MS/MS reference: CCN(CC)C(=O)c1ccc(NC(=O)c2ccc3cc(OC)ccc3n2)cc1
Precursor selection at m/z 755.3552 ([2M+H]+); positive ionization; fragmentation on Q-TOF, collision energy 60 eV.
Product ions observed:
**above 30% of base peak** 158.0606; 186.0556; 305.0921; 378.1812
**5-30%** 100.0760; 360.1693
CCS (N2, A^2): 279.9
